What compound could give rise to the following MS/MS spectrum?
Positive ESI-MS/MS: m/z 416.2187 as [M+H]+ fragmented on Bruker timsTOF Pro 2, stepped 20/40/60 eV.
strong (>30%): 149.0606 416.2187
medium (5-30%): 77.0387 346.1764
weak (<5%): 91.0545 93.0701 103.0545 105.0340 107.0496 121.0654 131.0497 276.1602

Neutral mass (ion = [M+H]+): 416.2187 - 1.0073 = 415.2114 Da.
For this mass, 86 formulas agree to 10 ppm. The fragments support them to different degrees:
C15H29N9O3S 0.0 ppm, 100%
C22H29N3O5 +1.7 ppm, 100%
C20H34NO6P -2.3 ppm, 100%
C17H30ClN7O3 +3.8 ppm, 100%
C16H30N7O4P +4.2 ppm, 100%
Coverage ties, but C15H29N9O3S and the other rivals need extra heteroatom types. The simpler C22H29N3O5 is right (+1.7 ppm; RDBE 10).
Which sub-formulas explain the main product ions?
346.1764 C18H24N3O4+, loss of C4H6O
149.0606 C9H9O2+, loss of C13H21N3O3
105.0340 C7H5O+, loss of C15H25N3O4
91.0545 C7H7+, loss of C15H23N3O5; benzyl/tropylium
77.0387 C6H5+, loss of C16H25N3O5; phenyl
Pretty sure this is 1-[(2,3-dihydro-1,4-benzodioxin-5-yl)methyl]-4-ethoxy-4-{3-[(2R)-oxolan-2-yl]-1,2,4-oxadiazol-5-yl}piperidine, C22H29N3O5, SMILES CCOC1(c2nc(C3CCCO3)no2)CCN(Cc2cccc3c2OCCO3)CC1.
